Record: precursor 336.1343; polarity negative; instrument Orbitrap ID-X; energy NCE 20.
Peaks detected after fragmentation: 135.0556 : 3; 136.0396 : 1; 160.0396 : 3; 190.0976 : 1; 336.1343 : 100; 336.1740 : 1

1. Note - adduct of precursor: [M-H]-
2. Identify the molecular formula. C19H19N3O3
3. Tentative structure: c1c(NCCCNC(=O)c2ccc(C)nc2)c2ccccc2oc1=O
